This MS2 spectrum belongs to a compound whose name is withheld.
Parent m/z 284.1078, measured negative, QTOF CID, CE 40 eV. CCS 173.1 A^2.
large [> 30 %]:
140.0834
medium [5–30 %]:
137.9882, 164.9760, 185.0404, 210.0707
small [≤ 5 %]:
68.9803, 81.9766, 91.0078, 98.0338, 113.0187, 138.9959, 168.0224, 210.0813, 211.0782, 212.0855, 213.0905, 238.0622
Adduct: [M-H]-
Neutral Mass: 285.1147
Precursor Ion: C12H18N3O3S-
Formula: C12H19N3O3S
Groups: ester; urea; thiazole
Smiles: CCOC(=O)Cc1csc(NC(=O)N(C)C(C)C)n1
